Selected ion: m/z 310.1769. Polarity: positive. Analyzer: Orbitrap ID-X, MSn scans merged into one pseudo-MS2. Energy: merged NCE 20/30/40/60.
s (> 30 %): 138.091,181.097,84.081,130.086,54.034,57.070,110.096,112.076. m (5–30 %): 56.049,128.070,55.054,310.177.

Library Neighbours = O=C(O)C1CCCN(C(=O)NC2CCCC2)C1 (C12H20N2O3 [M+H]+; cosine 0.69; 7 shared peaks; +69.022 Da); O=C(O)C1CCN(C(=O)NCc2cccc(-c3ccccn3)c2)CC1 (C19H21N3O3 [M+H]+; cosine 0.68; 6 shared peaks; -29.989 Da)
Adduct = [M+H]+
Candidate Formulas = C12H24FN3O5 (-1.2 ppm), C15H23N3O4 (+2.5 ppm), C13H28NO5P (-2.9 ppm), C13H25F2N3OS (+3.2 ppm), C14H28ClNO4 (-3.4 ppm); 10 CHNOPSFCl formulas within 5 ppm
Formula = C15H23N3O4
Diagnostic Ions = 84.081 = tetrahydropyridinium (piperidine type); 57.070 = butyl cation
Rdbe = 6
Smiles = CC(C)(C)c1coc(CNC(=O)N2CCCC(C(=O)O)C2)n1
